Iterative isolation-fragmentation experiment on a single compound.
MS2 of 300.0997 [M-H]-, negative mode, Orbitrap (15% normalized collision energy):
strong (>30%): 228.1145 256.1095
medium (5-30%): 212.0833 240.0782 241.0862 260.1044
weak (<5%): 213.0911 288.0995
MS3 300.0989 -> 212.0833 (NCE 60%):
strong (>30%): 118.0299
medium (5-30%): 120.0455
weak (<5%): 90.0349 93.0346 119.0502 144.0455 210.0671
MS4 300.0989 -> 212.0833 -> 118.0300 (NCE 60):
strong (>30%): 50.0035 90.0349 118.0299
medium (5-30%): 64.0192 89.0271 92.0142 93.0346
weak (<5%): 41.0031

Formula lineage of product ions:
C15H14N3O4- -(C3H4O3)-> C12H10N3O- -(C5H6N2)-> C7H4NO-
{"formula": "C15H15N3O4", "smiles": "COc1ccc(C(NC(=O)c2cc(C)ncn2)C(=O)O)cc1"}
